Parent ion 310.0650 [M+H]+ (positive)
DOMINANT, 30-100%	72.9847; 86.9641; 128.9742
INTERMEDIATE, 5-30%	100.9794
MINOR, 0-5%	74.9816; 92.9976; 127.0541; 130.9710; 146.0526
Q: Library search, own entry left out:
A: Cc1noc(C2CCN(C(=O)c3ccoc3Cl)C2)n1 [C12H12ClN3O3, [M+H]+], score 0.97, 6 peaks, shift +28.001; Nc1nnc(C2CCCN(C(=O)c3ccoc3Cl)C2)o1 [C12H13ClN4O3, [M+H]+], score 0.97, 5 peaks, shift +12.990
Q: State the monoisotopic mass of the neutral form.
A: 309.0568
Q: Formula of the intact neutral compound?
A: C15H13ClFNO3
Q: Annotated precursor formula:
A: C15H14ClFNO3+
Q: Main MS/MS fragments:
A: 146.0526 C10H7F+; 128.9742 C5H2ClO2+; 72.9847 C3H2Cl+
Q: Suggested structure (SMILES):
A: O=C(c1ccoc1Cl)N1CC(O)CC1c1ccc(F)cc1
Q: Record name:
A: 1-(2-chlorofuran-3-carbonyl)-5-(4-fluorophenyl)pyrrolidin-3-ol
Q: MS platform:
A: Bruker timsTOF Pro 2
Q: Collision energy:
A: 60 eV
Q: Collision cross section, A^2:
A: 163.1
